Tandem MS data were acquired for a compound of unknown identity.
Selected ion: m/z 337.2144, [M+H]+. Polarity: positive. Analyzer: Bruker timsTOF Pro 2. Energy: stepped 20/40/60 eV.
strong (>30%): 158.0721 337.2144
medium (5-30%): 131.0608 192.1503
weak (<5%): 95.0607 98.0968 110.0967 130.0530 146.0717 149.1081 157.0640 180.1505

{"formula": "C19H24N6", "smiles": "C1CC(CNc2ccnc3ccncc23)C(c2ccnn2C)N(C)C1"}
